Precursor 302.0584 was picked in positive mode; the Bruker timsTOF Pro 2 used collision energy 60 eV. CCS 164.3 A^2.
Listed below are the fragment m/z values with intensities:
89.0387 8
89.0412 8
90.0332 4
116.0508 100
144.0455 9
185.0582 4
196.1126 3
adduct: [M+H]+
formula: C14H11N3O3S
smiles: O=C(NCc1nc(C(=O)O)cs1)c1cc2ccccn2c1
